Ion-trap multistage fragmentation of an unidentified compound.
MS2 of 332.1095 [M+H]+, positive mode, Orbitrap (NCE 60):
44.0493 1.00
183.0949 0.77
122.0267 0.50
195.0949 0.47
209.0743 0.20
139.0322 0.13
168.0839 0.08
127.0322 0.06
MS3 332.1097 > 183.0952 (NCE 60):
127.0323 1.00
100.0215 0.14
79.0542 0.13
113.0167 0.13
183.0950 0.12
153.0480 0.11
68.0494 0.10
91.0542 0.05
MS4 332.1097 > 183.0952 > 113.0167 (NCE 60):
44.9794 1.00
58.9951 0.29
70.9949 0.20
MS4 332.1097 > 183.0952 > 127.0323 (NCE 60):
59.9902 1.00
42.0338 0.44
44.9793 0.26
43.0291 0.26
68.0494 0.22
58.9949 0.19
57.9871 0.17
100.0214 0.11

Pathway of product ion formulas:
C13H22N3O3S2+ -(C4H7NO3S)-> C9H15N2S+ -(C5H10)-> C4H5N2S+
C13H22N3O3S2+ -(C4H7NO3S)-> C9H15N2S+ -(C4H8)-> C5H7N2S+
1. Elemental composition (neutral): C13H21N3O3S2
2. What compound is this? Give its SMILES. CCC1CCc2nc(NC(=O)CN(C)S(C)(=O)=O)sc2C1
